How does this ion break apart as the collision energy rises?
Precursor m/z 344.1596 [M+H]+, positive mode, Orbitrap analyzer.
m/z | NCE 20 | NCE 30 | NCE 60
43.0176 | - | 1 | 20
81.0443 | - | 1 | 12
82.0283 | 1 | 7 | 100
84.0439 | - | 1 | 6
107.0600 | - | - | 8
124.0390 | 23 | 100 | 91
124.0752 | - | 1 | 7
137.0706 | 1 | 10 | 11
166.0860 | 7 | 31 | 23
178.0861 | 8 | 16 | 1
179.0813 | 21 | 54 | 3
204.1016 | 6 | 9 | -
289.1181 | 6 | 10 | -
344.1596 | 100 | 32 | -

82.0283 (C4H4NO+) becomes the base peak at high energy, while 344.1596 (C18H22N3O4+) holds that role at low energy.
Q: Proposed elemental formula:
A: C18H21N3O4
Q: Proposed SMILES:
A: Cc1noc(C)c1C(=O)N1CC(Oc2cc(C)n(C3CC3)c(=O)c2)C1
